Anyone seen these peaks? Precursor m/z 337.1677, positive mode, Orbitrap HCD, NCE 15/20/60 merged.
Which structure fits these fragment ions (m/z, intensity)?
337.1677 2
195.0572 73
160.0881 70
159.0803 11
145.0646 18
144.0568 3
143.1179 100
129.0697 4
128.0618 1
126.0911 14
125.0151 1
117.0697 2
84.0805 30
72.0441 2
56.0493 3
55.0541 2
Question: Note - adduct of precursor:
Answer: [M+H]+
Question: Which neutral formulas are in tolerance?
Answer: C18H25ClN2O2 (-0.1 ppm), C13H25ClF4N2O (+3.8 ppm), C10H23F3N4O5 (-4.9 ppm); 20 CHNOPSFCl formulas within 5 ppm
Question: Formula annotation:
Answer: C18H25ClN2O2
Question: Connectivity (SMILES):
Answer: COc1ccc2c(c1Cl)C(NC1CCN(C(C)=O)CC1)CCC2
